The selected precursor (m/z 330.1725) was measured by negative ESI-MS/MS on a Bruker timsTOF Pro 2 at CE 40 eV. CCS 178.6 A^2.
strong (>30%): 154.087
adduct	[M-H]-
formula	C19H25NO4
fragments	154.087 C8H12NO2-
groups	carboxylic acid; amide; benzene ring
smiles	CCC(CNC(=O)C12CCCC1OCC2)(C(=O)O)c1ccccc1
